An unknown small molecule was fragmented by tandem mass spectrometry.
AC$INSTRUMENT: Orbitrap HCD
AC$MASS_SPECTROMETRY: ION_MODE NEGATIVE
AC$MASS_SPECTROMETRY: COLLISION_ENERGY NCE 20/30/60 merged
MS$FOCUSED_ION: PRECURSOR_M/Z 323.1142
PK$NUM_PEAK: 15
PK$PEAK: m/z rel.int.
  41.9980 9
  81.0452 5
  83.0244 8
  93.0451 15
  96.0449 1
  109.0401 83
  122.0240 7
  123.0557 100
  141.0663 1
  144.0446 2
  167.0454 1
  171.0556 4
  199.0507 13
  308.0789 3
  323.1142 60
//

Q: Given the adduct [M-H]-, what is the neutral mass? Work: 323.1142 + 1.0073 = 324.1215 Da.
We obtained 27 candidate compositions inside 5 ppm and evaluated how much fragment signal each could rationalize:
C9H20N6O5S -0.3 ppm, 98%
C11H17N8O2P +0.8 ppm, 98%
C17H16N4O3 -2.4 ppm, 99%
C10H13FN10O2 +2.4 ppm, 98%
The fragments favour C17H16N4O3 (-2.4 ppm; RDBE 12).
Identify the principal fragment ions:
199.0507 C11H7N2O2-, loss of C6H8N2O
123.0557 C6H7N2O-, loss of C11H8N2O2
109.0401 C5H5N2O-, loss of C12H10N2O2
93.0451 C5H5N2-, loss of C12H10N2O3
41.9980 CNO-, loss of C16H15N3O2; cyanate
Fragment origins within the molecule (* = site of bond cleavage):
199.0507 *C(=O)NCc1ccc(-c2ccoc2)nc1
123.0557 *Cn1cnc(C)cc1=O
109.0401 *n1cnc(C)cc1=O
This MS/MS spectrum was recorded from Cc1cc(=O)n(CC(=O)NCc2ccc(-c3ccoc3)nc2)cn1, which has the formula C17H16N4O3.
